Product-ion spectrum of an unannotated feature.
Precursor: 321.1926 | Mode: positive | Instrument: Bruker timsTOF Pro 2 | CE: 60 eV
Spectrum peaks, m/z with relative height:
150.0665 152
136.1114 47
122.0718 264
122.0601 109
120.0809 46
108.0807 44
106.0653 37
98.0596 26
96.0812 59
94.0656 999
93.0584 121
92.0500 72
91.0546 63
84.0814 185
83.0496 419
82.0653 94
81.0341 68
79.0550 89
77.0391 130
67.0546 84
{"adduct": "[M+H]+", "formula": "C16H24N4O3", "smiles": "CC1(C)CN(C(=O)C2CCCc3[nH]nnc32)CC2(CCOC2)O1"}
